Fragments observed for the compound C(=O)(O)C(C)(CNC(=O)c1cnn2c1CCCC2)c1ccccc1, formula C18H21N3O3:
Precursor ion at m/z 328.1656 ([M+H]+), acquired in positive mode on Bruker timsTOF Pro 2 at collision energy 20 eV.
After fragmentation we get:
149.0718 | 1.00; 328.1662 | 0.66; 310.1558 | 0.11; 167.0825 | 0.11; 282.1603 | 0.08
CCS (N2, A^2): 177.8
